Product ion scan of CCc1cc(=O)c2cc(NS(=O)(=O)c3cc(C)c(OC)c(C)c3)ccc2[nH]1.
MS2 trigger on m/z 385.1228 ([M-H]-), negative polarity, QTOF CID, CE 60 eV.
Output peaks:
strong (>30%): 120.058 [C8H8O-] 136.053
medium (5-30%): 63.963 [O2S-] 135.082 [C9H11O-] 171.057 [C10H7N2O-] 184.020 186.080 199.044 [C9H11O3S-]
CCS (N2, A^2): 182.1
